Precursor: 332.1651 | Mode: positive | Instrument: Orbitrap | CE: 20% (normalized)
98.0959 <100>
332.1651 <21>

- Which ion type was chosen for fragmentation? [M+H]+
- Formula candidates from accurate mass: C15H21N7S (-0.3 ppm), C11H26FN3O5S (+0.3 ppm), C14H25N3O4S (+3.8 ppm); 22 CHNOPSFCl formulas within 5 ppm
- What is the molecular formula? C15H21N7S
- Major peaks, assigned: 98.0959 C6H12N+
- Translate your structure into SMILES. CC(C)c1cc(-c2nn3c(CN4CCCCC4)nnc3s2)n[nH]1
